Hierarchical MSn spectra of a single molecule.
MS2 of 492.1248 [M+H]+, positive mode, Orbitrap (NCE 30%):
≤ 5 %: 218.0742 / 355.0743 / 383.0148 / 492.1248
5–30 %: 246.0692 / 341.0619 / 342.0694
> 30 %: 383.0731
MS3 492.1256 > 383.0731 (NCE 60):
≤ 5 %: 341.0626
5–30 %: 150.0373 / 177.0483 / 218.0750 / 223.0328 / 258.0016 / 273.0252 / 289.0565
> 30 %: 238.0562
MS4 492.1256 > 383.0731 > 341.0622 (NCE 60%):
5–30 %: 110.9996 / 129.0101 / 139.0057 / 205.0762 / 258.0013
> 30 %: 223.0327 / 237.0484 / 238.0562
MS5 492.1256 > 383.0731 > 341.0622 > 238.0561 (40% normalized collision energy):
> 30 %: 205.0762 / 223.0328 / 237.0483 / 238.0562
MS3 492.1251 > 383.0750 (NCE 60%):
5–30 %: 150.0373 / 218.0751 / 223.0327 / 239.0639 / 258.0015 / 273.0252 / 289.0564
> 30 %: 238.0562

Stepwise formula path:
C25H23ClN5O2S+ -(C6H7NO)-> C19H16ClN4OS+ -(C2H2O)-> C17H14ClN4S+
formula	C25H22ClN5O2S
smiles	Cc1sc2c(c1C)C(c1ccc(Cl)cc1)=NC(CC(=O)Nc1ccc(O)cc1)c1nnc(C)n1-2
name	birabresib
